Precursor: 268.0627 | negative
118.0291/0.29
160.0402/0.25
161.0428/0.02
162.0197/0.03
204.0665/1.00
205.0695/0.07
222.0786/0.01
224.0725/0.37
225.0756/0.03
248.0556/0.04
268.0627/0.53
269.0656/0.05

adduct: [M-H]-
formula: C12H12FNO5
fragments: 224.0725 C11H11FNO3-; 204.0665 C11H10NO3-; 118.0291 C7H4NO-
neutral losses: CO2 (carbon dioxide) to 224.0725
smiles: C1OCCOC1C(=O)Nc1ccc(C(=O)O)cc1F
name: 4-(1,4-dioxane-2-amido)-3-fluorobenzoic acid
instrument: Bruker timsTOF Pro 2
collision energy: 20 eV
ccs: 265.2
